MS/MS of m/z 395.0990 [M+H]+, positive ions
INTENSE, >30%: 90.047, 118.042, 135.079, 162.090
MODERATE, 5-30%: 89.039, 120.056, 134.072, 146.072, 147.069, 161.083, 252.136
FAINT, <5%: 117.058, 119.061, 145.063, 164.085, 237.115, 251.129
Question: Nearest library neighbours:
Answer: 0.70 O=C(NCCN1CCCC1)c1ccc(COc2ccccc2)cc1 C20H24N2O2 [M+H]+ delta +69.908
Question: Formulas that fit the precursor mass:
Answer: C17H16F2N4O3S (+1.5 ppm), C17H19N2O7P (-3.2 ppm), C14H16Cl2N10 (-4.9 ppm); 191 CHNOPSFCl formulas within 10 ppm
Question: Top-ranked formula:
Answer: C17H16F2N4O3S
Question: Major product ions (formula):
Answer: 161.083 C8H9N4+, 146.072 C8H8N3+, 89.039 C7H5+
Question: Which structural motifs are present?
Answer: amide; sulfone; benzene ring; pyrimidine
Question: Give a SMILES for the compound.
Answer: Cc1[nH]c2ncnc(NC(=O)c3ccc(CS(=O)(=O)C(F)F)cc3)c2c1C
Question: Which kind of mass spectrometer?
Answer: Bruker timsTOF Pro 2
Question: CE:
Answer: 60 eV
Question: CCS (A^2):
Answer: 194.1
